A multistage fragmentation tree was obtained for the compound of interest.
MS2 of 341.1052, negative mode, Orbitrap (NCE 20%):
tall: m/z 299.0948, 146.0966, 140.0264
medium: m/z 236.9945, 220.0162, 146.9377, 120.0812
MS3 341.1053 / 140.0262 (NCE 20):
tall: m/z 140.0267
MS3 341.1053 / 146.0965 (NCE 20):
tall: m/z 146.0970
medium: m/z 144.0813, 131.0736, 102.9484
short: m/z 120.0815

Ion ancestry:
C19H18ClN2O2-, minus C12H11NO2 gives C7H7ClN-
C19H18ClN2O2-, minus C9H6ClNO2 gives C10H12N-
adduct: [M-H]-
formula: C19H19ClN2O2
name: 1-(4-chloro-2-methylphenyl)-3-(4-ethylanilino)-2,5-pyrrolidinedione
smiles: CCc1ccc(NC2CC(=O)N(c3ccc(Cl)cc3C)C2=O)cc1
